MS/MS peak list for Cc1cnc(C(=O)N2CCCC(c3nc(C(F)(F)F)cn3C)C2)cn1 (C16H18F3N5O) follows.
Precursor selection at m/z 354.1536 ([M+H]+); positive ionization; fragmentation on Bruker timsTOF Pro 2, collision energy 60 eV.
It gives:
```text
(93.0452, 100%) = C5H5N2+
(106.0658, 4%)
(132.0687, 4%)
(147.0922, 5%) = C9H11N2+
(157.0581, 9%)
(158.0671, 4%)
(163.0486, 16%) = C6H6F3N2+
(163.0675, 4%)
(164.0574, 4%)
(171.0737, 4%)
(175.0874, 37%) = C10H11N2O+
(177.0644, 10%) = C7H8F3N2+
(183.0741, 5%)
(189.0646, 4%) = C8H8F3N2+
(195.0936, 19%)
(197.0890, 6%) = C10H11F2N2+
(201.0642, 12%) = C9H8F3N2+
(202.0719, 7%)
(203.0793, 4%) = C9H10F3N2+
(217.0953, 7%) = C10H12F3N2+
```
